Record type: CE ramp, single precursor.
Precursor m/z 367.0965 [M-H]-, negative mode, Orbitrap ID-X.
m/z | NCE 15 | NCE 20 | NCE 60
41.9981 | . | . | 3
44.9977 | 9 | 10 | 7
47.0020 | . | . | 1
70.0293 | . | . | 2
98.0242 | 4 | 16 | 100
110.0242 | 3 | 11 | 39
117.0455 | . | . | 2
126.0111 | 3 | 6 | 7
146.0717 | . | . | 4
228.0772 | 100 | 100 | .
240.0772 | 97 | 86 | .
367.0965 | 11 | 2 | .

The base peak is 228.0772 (C12H10N3O2-) when the collision energy is low and 98.0242 (C4H4NO2-) when it is high.
Question: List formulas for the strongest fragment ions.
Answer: 240.0772 C13H10N3O2-; 228.0772 C12H10N3O2-; 110.0242 C5H4NO2-; 98.0242 C4H4NO2-
Question: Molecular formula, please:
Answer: C19H17ClN4O2
Question: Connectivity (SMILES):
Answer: C1(C(=O)NCc2nc3ccccc3[nH]2)CC(=O)N(c2ccc(Cl)cc2)C1
Question: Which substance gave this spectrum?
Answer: N-[(1H-1,3-benzodiazol-2-yl)methyl]-1-(4-chlorophenyl)-5-oxopyrrolidine-3-carboxamide
